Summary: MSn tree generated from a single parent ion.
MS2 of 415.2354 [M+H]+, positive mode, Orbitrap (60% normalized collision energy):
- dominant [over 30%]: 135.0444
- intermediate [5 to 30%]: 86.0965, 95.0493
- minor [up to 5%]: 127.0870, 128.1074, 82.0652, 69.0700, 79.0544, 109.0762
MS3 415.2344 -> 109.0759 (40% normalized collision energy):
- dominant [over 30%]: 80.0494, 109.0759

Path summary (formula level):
C22H31N4O4+ -(C16H22N2O4)-> C6H9N2+
FORMULA: C22H30N4O4
SMILES: CC(=O)NC(C(=O)N1CCC(c2noc(-c3ccccc3OC)n2)CC1)C(C)CC
